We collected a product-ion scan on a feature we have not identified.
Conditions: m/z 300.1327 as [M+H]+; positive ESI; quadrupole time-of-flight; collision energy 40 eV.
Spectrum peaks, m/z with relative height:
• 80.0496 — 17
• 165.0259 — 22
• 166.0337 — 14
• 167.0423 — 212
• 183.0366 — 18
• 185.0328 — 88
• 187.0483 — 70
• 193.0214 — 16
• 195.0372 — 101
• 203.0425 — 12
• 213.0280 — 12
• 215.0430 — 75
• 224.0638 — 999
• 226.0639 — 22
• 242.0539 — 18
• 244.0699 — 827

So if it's [M+H]+, the molecule itself is 300.1327 - 1.0073 = 299.1254 Da.
formula_candidates=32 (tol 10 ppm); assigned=C14H16F3N3O; error=+2.9 ppm; rdbe=7
Taking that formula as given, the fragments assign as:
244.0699 C10H9F3N3O+, loss of butene (C4H8)
224.0638 C10H8F2N3O+, loss of C4H9F
215.0430 C9H6F3N2O+, loss of C5H11N
195.0372 C9H5F2N2O+, loss of C5H12FN
187.0483 C8H6F3N2+, loss of C6H11NO
185.0328 C8H4F3N2+, loss of C6H13NO
Structural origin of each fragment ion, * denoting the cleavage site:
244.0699 *N(C)C(=O)c1ccc2nc(C(F)(F)F)cn2c1
215.0430 *C(=O)c1ccc2nc(C(F)(F)F)cn2c1
187.0483 *c1ccc2nc(C(F)(F)F)cn2c1
185.0328 *c1ccc2nc(C(F)(F)F)cn2c1
The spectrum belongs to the C14H16F3N3O compound c1(C(=O)N(C)C(C)(C)C)ccc2nc(C(F)(F)F)cn2c1.
